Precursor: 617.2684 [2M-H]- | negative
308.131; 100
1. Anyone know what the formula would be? C16H20FNO4
2. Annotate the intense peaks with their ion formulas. 308.131 C16H19FNO4-
3. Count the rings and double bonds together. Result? 7
4. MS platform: Bruker timsTOF Pro 2
5. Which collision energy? 20 eV
6. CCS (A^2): 237.2
